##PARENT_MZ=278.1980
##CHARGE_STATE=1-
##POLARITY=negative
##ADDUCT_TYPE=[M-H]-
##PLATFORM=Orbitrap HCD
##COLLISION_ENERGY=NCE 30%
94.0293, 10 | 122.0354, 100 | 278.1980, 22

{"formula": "C14H25N5O", "smiles": "CC(C)CC1CN(C)CCN1C(=O)CCc1cn[nH]n1"}
